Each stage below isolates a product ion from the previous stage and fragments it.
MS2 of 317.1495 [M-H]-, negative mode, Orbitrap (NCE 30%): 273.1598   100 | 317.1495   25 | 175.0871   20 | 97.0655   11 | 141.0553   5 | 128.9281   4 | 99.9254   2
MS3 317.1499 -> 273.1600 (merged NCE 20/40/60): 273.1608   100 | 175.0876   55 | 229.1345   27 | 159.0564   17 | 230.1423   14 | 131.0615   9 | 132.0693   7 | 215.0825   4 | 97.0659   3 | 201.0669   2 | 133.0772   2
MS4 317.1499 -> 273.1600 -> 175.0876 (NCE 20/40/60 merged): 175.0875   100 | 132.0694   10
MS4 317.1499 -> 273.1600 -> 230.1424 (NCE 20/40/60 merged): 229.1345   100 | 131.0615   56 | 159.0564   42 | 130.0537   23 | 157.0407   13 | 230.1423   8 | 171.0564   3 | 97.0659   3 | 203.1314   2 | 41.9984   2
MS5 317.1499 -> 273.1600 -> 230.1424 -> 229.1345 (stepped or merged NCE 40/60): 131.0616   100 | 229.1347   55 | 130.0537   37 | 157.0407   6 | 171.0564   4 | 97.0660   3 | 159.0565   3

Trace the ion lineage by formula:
C17H21N2O4- -(CO2)-> C16H21N2O2- -(C6H10O)-> C10H11N2O-
C17H21N2O4- -(CO2)-> C16H21N2O2- -(C2H3O)-> C14H18N2O- -(H)-> C14H17N2O-
What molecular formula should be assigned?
C17H22N2O4
Can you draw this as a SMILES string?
CC(=O)N1CCc2cc(NC(=O)CC(C)(C)CC(=O)O)ccc21
